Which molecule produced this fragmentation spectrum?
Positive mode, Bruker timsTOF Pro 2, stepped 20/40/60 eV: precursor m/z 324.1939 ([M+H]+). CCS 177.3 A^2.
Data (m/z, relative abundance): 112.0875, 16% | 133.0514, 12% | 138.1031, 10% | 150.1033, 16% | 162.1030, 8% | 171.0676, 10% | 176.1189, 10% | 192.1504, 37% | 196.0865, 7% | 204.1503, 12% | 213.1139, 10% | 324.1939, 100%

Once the [M+H]+ adduct is accounted for, M = 324.1939 - 1.0073 = 323.1866 Da.
A 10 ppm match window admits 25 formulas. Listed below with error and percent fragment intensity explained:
C14H22FN7O -1.1 ppm, 87%
C17H21N7 +2.4 ppm, 95%
C16H26ClN5 -3.2 ppm, 82%
Best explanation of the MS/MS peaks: C17H21N7 (+2.4 ppm, RDBE 11).
Fragment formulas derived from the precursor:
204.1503 C12H18N3+, loss of C5H4N4
192.1504 C11H18N3+, loss of C6H4N4
150.1033 C8H12N3+, loss of C9H10N4
133.0514 C6H5N4+, loss of C11H17N3
112.0875 C5H10N3+, loss of C12H12N4
The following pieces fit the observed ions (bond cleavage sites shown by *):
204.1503 *CC(c1nc(C(C)C)n[nH]1)C(C*)C1CC1
112.0875 *c1nc(C(C)C)n[nH]1
Formula C17H21N7 - structure CC(C)c1n[nH]c(C2CN(c3nccnc3C#N)CC2C2CC2)n1.
